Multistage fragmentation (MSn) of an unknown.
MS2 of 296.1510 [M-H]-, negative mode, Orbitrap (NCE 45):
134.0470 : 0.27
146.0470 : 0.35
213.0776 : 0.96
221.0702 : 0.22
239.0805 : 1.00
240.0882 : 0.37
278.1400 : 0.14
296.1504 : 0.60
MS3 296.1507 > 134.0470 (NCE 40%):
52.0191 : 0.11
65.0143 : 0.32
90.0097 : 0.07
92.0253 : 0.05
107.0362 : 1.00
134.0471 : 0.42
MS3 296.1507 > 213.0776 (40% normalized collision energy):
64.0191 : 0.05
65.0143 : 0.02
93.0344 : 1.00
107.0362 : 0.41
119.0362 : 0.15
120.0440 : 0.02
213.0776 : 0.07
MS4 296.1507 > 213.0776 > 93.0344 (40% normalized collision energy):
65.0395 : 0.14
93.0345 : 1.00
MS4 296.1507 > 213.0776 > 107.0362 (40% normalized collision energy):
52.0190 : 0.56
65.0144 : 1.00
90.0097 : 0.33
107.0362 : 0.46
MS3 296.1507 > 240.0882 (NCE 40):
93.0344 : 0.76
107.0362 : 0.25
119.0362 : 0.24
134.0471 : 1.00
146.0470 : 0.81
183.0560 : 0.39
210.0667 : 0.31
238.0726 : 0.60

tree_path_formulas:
C16H18N5O- -(C11H14O)-> C5H4N5-
C16H18N5O- -(C4H8)-> C12H10N5O-
Neutral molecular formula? C16H19N5O
Proposed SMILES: CC(C)(C)n1nc(Cc2ccccc2O)c2c(N)ncnc21
Structure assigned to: 2OH-BNPP1
